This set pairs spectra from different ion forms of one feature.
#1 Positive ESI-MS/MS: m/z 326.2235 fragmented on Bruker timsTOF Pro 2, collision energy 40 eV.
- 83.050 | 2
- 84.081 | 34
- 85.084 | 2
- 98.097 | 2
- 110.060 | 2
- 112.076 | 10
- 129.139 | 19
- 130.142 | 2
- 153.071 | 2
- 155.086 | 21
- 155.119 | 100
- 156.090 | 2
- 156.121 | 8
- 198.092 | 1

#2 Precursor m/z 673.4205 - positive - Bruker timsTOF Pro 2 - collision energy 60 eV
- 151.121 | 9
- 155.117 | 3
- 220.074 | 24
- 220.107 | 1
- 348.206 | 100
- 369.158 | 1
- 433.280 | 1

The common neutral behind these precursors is 325.2162 from 326.2235 as [M+H]+; 325.2156 from 673.4205 as [2M+Na]+.
What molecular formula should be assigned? C20H27N3O. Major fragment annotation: from the [M+H]+ precursor, 155.119 C8H15N2O+; 155.086 C12H11+; 129.139 C7H17N2+; 112.076 C6H10NO+; 84.081 C5H10N+. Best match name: 3-[(dimethylamino)methyl]-N-[2-(naphthalen-2-yl)ethyl]pyrrolidine-1-carboxamide. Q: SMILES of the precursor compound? N(CCc1ccc2ccccc2c1)C(=O)N1CCC(CN(C)C)C1.
